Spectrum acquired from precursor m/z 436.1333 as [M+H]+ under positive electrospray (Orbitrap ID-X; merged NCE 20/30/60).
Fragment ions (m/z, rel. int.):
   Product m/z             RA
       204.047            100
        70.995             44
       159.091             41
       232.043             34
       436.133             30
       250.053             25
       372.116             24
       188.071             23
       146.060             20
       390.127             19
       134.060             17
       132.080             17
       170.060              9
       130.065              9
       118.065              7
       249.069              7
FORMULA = C23H21N3O4S
SMILES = COc1cccc(-c2nc(CC(=O)NC(Cc3c[nH]c4ccccc34)C(=O)O)cs2)c1
